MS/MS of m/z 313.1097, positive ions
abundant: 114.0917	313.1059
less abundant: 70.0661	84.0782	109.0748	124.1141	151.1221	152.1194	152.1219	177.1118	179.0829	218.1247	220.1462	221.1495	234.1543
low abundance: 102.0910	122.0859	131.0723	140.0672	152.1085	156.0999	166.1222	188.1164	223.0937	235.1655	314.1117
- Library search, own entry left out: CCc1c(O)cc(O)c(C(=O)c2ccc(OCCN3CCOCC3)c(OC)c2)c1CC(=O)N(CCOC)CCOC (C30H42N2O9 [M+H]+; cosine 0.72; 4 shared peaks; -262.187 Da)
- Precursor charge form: [M+Na]+
- Molecular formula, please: C14H18N4OS
- Fragment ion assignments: 114.0917 C6H12NO+; 102.0910 C5H12NO+; 70.0661 C4H8N+
- Note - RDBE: 8
- Present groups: tertiary amine, thioether, benzene ring, morpholine
- Inferred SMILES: c1ccccc1-n1cnc(SCCN2CCOCC2)n1
- Which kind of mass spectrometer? Bruker timsTOF Pro 2
- Which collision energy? stepped 20/40/60 eV
- CCS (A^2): 169.2
